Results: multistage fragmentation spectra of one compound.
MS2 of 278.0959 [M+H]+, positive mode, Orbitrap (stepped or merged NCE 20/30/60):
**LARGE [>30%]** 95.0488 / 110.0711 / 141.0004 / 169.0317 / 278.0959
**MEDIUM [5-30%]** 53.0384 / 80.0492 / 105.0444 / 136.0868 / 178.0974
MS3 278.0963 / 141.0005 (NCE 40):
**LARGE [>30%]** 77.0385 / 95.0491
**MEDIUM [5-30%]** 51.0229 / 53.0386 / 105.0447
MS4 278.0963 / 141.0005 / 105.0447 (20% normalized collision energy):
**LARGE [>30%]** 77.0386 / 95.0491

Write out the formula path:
C13H16N3O2S+, minus C7H11N3 gives C6H5O2S+
- Identify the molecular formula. C13H15N3O2S
- Translate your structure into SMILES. O=S(=O)(CCn1cc(C2CC2)nn1)c1ccccc1
